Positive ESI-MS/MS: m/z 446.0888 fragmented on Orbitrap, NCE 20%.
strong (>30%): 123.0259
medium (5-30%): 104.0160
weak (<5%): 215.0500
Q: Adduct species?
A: [M+H]+
Q: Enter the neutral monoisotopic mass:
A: 445.0818
Q: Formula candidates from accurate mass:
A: C22H20FNO4S2 (-0.6 ppm), C20H14F3N5O2S (-1.1 ppm), C14H17Cl2F4N7O (+1.7 ppm), C19H20N5O2PS2 (+4.3 ppm); 158 CHNOPSFCl formulas within 5 ppm
Q: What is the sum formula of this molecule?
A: C22H20FNO4S2
Q: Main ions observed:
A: 123.0259 C7H7S+; 104.0160 C3H6NOS+
Q: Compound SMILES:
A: O=C(c1cccc(Oc2ccc(F)cc2)c1)N1CCC(c2cccs2)S(=O)(=O)CC1
